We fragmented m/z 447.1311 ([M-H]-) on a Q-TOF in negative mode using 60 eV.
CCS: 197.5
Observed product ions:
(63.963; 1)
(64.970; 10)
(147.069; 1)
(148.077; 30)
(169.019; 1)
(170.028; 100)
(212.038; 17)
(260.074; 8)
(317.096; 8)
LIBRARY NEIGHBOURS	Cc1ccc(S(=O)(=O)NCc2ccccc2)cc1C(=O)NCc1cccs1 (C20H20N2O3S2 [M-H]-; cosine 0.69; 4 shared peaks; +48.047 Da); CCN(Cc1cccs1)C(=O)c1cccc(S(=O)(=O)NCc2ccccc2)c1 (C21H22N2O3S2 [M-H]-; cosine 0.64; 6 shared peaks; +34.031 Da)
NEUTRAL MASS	448.1381
FORMULA	C21H22F2N4O3S
NAME	5-(benzylsulfamoyl)-N-{[1-(difluoromethyl)-1H-imidazol-2-yl]methyl}-N,2-dimethylbenzamide
SMILES	Cc1ccc(S(=O)(=O)NCc2ccccc2)cc1C(=O)N(C)Cc1nccn1C(F)F
